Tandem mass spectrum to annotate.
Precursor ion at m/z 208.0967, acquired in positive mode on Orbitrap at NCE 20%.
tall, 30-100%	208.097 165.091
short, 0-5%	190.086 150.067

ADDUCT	[M+H]+
PRECURSOR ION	C11H14NO3+
NEUTRAL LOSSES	CHNO (isocyanic acid) to 165.091
FORMULA	C11H13NO3
RDBE	6
CLASS	Organoheterocyclic compounds / Isoquinolines and derivatives
SMILES	COc1cc2c(cc1OC)C(=O)NCC2
NAME	Corydaldine
